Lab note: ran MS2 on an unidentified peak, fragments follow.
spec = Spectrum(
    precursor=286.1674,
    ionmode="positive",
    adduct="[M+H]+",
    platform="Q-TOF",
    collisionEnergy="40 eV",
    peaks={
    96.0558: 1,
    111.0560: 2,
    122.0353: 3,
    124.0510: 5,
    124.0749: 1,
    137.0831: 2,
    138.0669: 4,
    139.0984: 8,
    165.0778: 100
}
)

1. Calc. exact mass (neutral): 285.1590
2. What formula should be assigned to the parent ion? C15H20N5O+
3. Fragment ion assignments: 165.0778 C7H9N4O+; 139.0984 C6H11N4+; 124.0510 C5H6N3O+; 122.0353 C5H4N3O+
4. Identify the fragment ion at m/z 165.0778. C7H9N4O+
5. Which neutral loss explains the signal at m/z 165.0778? C8H11N
6. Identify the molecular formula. C15H19N5O
7. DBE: 9
8. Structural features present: aniline nitrogen, urea, benzene ring, pyrimidine
9. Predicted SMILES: C(C)(NC(=O)Nc1cncnc1N(C)C)c1ccccc1
